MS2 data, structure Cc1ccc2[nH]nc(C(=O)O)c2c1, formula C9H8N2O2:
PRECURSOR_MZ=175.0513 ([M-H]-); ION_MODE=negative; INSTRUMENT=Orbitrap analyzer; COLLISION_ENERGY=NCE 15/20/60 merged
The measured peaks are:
41.014(77) | 111.025(48) | 130.053(93) (C8H6N2-) | 131.061(1000) (C8H7N2-) | 175.051(78) (C9H7N2O2-)
